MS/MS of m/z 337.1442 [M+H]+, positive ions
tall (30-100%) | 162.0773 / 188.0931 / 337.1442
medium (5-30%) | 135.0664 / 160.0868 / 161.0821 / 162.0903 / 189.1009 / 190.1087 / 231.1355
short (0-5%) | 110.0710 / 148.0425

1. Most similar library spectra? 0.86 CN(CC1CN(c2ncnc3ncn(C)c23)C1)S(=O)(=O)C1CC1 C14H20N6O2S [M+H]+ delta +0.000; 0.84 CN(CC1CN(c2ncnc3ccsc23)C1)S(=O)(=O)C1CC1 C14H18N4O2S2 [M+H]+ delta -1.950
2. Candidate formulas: C8H19F3N6O5 (+0.1 ppm), C14H20N6O2S (+0.2 ppm), C14H17F5N4 (-1.2 ppm), C11H18F6N4O (-4.6 ppm); 31 CHNOPSFCl formulas within 5 ppm
3. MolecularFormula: C14H20N6O2S
4. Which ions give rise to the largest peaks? 231.1355 C11H15N6+, 190.1087 C9H12N5+, 188.0931 C9H10N5+, 162.0773 C7H8N5+, 135.0664 C6H7N4+
5. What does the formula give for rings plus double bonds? 8
6. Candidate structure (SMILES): Cc1nnc2ccc(N3CC(CN(C)S(=O)(=O)C4CC4)C3)nn12
7. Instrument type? Orbitrap ID-X
8. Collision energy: NCE 45
